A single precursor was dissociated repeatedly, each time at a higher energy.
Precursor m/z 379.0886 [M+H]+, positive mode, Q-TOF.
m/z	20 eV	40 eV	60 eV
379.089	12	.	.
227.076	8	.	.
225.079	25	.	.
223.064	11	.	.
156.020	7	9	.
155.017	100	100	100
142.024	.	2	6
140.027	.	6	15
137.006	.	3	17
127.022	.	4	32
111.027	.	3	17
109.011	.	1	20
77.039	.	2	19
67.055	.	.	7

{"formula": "C18H19ClN2O3S", "smiles": "C(c1cc(C(=O)O)sc1C)N(C)C1CCN(c2ccccc2Cl)C1=O"}
